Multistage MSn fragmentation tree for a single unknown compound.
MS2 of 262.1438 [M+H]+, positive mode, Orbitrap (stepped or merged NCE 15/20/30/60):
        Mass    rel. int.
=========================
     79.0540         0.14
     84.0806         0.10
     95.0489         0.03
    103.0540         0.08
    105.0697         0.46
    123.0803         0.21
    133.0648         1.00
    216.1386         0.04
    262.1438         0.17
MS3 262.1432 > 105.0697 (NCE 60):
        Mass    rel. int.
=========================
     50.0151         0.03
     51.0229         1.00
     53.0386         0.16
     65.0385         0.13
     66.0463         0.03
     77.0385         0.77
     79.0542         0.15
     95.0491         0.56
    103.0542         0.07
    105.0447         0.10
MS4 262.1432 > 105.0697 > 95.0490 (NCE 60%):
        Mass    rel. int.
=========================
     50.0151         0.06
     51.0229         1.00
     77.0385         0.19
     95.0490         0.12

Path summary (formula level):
C15H20NO3+ -(C7H11NO3)-> C8H9+
Formula: C15H19NO3
Smiles: Cc1cc(C)cc(C(=O)N2CCCCC2C(=O)O)c1
Name: 1-(3,5-DIMETHYLBENZOYL)PIPERIDINE-2-CARBOXYLIC ACID
